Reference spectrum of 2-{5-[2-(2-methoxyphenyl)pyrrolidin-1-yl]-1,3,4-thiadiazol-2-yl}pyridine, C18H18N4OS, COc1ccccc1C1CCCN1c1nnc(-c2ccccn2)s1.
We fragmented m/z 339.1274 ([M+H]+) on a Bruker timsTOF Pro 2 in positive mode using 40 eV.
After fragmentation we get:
moz=91.055 ab=40 ion=C7H7+
moz=105.045 ab=7
moz=105.070 ab=13 ion=C8H9+
moz=107.050 ab=18 ion=C7H7O+
moz=119.050 ab=19 ion=C8H7O+
moz=121.065 ab=23 ion=C8H9O+
moz=128.063 ab=7 ion=C10H8+
moz=129.070 ab=13 ion=C10H9+
moz=130.078 ab=7 ion=C10H10+
moz=131.050 ab=11 ion=C9H7O+
moz=131.086 ab=9 ion=C10H11+
moz=133.065 ab=9 ion=C9H9O+
moz=145.065 ab=5 ion=C10H9O+
moz=146.073 ab=50
moz=161.097 ab=100 ion=C11H13O+
moz=162.013 ab=18 ion=C7H4N3S+
moz=179.039 ab=7 ion=C7H7N4S+
moz=191.039 ab=44 ion=C8H7N4S+
moz=231.071 ab=44 ion=C11H11N4S+
moz=339.129 ab=9 ion=C18H19N4OS+
Ion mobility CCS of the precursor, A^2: 177.0
